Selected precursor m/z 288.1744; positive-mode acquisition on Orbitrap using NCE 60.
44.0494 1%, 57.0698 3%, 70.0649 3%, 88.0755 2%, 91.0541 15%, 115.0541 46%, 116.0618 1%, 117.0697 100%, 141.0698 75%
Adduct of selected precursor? [M+H]+
Anyone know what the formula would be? C21H21N
Note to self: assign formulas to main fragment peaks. 141.0698 C11H9+, 117.0697 C9H9+, 115.0541 C9H7+
Key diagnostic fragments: 91.0541 = benzyl/tropylium
Is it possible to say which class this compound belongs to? Benzenoids > Naphthalenes
Compound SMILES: CN(CC=Cc1ccccc1)Cc1cccc2ccccc12
Substance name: Naftifine
